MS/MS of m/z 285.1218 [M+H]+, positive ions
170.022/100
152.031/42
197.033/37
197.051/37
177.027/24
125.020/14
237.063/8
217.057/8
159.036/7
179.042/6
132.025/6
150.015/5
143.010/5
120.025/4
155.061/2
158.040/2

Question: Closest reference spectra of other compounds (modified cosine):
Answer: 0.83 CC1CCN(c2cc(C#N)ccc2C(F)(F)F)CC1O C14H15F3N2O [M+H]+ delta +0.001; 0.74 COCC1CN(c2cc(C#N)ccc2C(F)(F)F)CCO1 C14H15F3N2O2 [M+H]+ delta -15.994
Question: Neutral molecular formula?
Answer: C14H15F3N2O
Question: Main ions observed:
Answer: 237.063 C12H8F3N2+; 217.057 C12H7F2N2+; 197.051 C12H6FN2+; 197.033 C9H4F3N2+; 170.022 C8H3F3N+; 159.036 C9H4FN2+; 150.015 C8H2F2N+; 132.025 C8H3FN+
Question: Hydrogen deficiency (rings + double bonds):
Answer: 7
Question: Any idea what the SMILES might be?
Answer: CC(O)C1CCN(c2cc(C#N)ccc2C(F)(F)F)C1
Question: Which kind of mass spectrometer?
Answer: Bruker timsTOF Pro 2
Question: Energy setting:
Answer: 60 eV
Question: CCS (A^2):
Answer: 158.2
